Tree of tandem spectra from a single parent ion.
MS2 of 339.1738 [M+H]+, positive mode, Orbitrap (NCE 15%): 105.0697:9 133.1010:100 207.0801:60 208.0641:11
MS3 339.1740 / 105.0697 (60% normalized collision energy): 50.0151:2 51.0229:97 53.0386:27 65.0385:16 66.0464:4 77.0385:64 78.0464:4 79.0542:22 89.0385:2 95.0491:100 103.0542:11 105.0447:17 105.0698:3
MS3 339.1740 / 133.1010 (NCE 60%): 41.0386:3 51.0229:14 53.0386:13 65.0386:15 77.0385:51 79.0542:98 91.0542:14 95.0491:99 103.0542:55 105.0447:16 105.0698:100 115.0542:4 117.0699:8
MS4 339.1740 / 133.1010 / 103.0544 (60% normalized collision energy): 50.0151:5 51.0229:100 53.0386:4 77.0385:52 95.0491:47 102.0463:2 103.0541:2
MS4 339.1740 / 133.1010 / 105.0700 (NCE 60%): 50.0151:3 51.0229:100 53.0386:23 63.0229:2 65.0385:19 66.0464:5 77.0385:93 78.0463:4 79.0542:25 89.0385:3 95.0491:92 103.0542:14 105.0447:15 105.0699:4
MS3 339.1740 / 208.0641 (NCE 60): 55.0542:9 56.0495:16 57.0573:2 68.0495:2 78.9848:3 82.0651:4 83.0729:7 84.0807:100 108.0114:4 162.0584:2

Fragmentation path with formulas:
C17H27N2O3S+, minus C9H18N2O3S gives C8H9+
C17H27N2O3S+, minus C7H14N2O3S gives C10H13+, minus C2H6 gives C8H7+
C17H27N2O3S+, minus C7H14N2O3S gives C10H13+, minus C2H4 gives C8H9+
Formula	C17H26N2O3S
Name	1-methanesulfonyl-N-[1-(4-methylphenyl)propyl]piperidine-3-carboxamide
Smiles	CCC(NC(=O)C1CCCN(S(C)(=O)=O)C1)c1ccc(C)cc1
